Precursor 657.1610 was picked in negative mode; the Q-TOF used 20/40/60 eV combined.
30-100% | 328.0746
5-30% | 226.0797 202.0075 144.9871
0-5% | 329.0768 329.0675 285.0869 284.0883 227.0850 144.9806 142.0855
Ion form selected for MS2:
[2M-H]-
Monoisotopic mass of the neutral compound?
329.0830
Formula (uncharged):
C15H17ClFNO4
Major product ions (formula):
226.0797 C12H14ClFN-, 202.0075 C8H6ClFNO2-
Which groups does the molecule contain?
carboxylic acid; amide; benzene ring; pyrrolidine; aryl fluoride; aryl chloride
Inferred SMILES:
CC1CN(C(=O)COc2ccc(F)c(Cl)c2)CC1(C)C(=O)O
